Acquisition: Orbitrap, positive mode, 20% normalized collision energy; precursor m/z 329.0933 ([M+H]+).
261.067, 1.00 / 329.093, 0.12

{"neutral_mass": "328.0857", "formula": "C15H15F3N2OS", "groups": "amide; thioether; benzene ring; trifluoromethyl", "smiles": "N1(C(=O)C2CC2)CCN=C1SCc1ccc(C(F)(F)F)cc1", "name": "GNF-Pf-2365"}
